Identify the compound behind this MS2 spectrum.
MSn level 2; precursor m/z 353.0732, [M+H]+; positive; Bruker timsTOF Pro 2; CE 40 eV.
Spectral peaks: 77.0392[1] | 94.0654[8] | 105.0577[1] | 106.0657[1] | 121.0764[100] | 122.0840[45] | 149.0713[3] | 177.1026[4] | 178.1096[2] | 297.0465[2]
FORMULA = C16H17ClN2O3S
SMILES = c1cc(NC(=O)CC)c(C)c(NS(=O)(=O)c2ccc(Cl)cc2)c1
